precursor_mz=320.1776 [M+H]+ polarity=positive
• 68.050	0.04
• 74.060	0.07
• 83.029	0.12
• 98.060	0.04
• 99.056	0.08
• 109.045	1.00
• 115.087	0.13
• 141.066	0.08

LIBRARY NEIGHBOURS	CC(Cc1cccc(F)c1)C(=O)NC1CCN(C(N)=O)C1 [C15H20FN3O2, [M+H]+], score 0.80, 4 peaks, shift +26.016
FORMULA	C17H22FN3O2
GROUPS	amide; urea; benzene ring; aryl fluoride
SMILES	CC(=O)NC1CN(C(=O)NCC2(c3ccc(F)cc3)CCC2)C1
INSTRUMENT	Bruker timsTOF Pro 2
COLLISION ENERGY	60 eV
CCS	170.8
